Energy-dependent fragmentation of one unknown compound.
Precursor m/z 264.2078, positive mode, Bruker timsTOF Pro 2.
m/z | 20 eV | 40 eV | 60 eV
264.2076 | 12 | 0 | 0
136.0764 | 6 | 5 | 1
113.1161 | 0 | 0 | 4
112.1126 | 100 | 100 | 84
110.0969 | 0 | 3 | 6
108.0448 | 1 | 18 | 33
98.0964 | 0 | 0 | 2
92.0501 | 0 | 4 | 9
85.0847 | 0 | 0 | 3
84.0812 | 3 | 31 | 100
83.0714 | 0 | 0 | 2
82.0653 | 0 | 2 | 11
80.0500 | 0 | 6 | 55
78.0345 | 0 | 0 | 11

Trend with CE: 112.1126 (C7H14N+) dominant early, 84.0812 (C5H10N+) dominant late.
Question: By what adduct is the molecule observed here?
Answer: [M+H]+
Question: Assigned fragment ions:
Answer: 112.1126 C7H14N+; 108.0448 C6H6NO+; 84.0812 C5H10N+; 82.0653 C5H8N+; 80.0500 C5H6N+; 78.0345 C5H4N+
Question: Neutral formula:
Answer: C15H25N3O
Question: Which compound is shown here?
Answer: N-[(2-ethoxypyridin-3-yl)methyl]-1-ethylpiperidin-3-amine
Question: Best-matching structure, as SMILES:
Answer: CCOc1ncccc1CNC1CCCN(CC)C1
